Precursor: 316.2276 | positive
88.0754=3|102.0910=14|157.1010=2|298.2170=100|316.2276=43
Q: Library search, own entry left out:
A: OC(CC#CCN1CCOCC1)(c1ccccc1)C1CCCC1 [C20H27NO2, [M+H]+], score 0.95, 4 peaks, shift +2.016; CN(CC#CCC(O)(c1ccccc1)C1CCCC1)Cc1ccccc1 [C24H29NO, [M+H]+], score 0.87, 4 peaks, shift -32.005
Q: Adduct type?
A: [M+H]+
Q: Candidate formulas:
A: C13H29N7S (-0.6 ppm), C20H29NO2 (+1.6 ppm), C17H30FNO3 (-2.1 ppm); 5 CHNOPSFCl formulas within 5 ppm
Q: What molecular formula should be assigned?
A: C20H29NO2
Q: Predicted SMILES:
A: CCN(CC#CCC(O)(c1ccccc1)C1CCCC1)CCO
Q: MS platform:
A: Orbitrap ID-X
Q: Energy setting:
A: 20% (normalized)
